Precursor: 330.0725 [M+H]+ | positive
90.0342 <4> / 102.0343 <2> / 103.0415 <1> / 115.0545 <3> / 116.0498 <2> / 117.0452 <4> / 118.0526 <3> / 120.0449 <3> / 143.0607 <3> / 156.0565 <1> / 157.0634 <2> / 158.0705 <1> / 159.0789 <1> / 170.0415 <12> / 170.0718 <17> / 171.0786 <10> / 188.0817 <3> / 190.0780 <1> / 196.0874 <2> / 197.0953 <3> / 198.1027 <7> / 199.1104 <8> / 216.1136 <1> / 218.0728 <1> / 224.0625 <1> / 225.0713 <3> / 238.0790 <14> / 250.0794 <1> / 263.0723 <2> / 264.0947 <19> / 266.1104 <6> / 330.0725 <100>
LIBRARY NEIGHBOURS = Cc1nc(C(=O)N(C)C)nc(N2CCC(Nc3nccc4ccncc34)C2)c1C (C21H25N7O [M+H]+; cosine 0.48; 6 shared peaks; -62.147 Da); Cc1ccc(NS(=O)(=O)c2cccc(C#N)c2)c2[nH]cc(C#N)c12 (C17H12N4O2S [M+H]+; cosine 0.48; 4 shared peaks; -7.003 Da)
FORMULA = C13H13F2N3O3S
PRECURSOR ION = C13H14F2N3O3S+
FRAGMENTS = 264.0947 C13H12F2N3O+, 238.0790 C11H10F2N3O+, 199.1104 C12H13N3+, 198.1027 C12H12N3+, 170.0718 C10H8N3+
GROUPS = sulfone, benzene ring
SMILES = O=S1(=O)CCc2nnc(-c3cccc(OC(F)F)c3)n2CC1
NAME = 3-[3-(difluoromethoxy)phenyl]-5H,6H,8H,9H-7lambda6-[1,2,4]triazolo[4,3-d][1,4]thiazepine-7,7-dione
INSTRUMENT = Bruker timsTOF Pro 2
COLLISION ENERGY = stepped 20/40/60 eV
CCS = 171.7
